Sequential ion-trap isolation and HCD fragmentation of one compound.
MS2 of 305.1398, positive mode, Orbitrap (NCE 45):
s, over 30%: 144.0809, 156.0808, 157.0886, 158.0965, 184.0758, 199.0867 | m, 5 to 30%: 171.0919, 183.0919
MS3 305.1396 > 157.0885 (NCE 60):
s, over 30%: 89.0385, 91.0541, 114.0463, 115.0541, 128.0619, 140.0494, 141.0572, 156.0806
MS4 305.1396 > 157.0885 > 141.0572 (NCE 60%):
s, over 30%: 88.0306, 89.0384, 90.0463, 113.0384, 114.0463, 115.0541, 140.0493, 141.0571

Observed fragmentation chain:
C18H17N4O+ -(C7H6N3O)-> C11H11N+ -(CH4)-> C10H7N+
Adduct: [M+H]+
Formula: C18H16N4O
Smiles: Cc1ccc2nc(C)c(C(=O)NN=Cc3cccnc3)cc2c1
